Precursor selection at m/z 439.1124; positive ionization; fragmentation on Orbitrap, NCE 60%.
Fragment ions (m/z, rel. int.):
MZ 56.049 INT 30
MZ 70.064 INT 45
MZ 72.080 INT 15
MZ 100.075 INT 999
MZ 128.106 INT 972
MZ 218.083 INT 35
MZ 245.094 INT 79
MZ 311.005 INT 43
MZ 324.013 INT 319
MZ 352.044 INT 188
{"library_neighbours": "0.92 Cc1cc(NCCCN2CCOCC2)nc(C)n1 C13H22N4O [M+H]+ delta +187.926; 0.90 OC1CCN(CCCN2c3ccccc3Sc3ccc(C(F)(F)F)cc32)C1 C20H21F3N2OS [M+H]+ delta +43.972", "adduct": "[M+H]+", "formula": "C22H23BrN4O", "precursor_ion": "C22H24BrN4O+", "fragments": "352.044 C18H15BrN3+; 324.013 C16H11BrN3+", "rdbe": "13", "groups": "tertiary amine; benzene ring; morpholine; imidazole; aryl bromide", "smiles": "Brc1ccc(-c2cn3c4ccccc4nc3n2CCCN2CCOCC2)cc1", "name": "2-(4-bromophenyl)-1-[3-(4-morpholinyl)propyl]-1H-imidazo[1,2-a]benzimidazole"}
